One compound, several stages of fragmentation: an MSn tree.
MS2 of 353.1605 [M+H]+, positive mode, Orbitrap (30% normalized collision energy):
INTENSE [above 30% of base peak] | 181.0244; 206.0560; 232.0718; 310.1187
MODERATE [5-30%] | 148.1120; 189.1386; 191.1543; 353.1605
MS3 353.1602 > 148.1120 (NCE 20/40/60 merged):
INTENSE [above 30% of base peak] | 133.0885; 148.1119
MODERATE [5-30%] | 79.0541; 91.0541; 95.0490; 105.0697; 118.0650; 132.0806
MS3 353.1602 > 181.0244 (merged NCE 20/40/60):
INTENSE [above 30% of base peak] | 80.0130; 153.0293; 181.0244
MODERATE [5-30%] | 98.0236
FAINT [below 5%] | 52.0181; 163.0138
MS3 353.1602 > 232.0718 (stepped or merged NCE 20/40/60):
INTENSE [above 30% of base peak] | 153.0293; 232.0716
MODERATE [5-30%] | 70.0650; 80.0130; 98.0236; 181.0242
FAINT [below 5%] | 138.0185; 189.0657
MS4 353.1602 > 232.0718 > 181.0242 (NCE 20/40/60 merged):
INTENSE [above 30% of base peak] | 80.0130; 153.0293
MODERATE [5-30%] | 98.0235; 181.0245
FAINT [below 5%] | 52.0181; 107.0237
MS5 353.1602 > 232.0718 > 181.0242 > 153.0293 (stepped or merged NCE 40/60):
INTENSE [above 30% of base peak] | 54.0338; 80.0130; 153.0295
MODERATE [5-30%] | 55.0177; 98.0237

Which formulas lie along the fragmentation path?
C19H21N4O3+ -(C9H7N3O3)-> C10H14N+
C19H21N4O3+ -(C8H11N)-> C11H10N3O3+
Formula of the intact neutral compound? C19H20N4O3. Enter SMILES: Cc1cccc(N2CCN(C(=O)c3ccc4oc(=O)[nH]c4n3)CC2)c1C.
